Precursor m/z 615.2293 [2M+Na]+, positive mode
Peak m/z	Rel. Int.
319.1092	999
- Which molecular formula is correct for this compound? C14H20N2O3S
- Which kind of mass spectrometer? Bruker timsTOF Pro 2
- Collision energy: 20/40/60 eV combined
- CCS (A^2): 236.3
